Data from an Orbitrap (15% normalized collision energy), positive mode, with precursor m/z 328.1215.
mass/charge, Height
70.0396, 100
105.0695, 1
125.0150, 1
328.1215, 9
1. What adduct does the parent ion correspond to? [M+H]+
2. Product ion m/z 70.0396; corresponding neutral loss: C16H15ClO
3. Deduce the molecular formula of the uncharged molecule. C18H18ClN3O
4. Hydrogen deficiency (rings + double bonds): 11
5. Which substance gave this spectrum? Brassinazole
6. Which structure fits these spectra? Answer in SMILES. CC(O)(c1ccccc1)C(Cc1ccc(Cl)cc1)n1cncn1
